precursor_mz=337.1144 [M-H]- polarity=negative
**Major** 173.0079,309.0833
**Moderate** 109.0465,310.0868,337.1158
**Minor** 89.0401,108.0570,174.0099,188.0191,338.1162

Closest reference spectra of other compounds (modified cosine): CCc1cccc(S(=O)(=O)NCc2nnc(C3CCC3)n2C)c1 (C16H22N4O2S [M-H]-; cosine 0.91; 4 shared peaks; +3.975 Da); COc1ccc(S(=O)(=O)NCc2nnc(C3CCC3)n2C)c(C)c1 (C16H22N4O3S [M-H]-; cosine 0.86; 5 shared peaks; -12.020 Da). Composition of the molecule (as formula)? C15H19FN4O2S. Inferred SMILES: Cc1c(F)cccc1S(=O)(=O)NCc1nnc(C2CCC2)n1C. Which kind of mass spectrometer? Bruker timsTOF Pro 2. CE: 40 eV. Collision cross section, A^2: 181.0.
